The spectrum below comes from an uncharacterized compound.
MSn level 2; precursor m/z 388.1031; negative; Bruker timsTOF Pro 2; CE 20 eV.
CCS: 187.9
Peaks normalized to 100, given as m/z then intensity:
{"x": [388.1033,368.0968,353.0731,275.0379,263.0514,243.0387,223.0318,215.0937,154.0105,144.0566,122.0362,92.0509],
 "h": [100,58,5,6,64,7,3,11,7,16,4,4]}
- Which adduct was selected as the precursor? [M-H]-
- Label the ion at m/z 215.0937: C11H11N4O-
- Anyone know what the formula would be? C18H14F3N5O2
- Calc. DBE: 13
- What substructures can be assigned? amide, benzene ring, aryl fluoride
- Top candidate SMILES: CN(CC(=O)Nc1ccc(F)c(F)c1F)C(=O)c1cnn(-c2ccccc2)n1
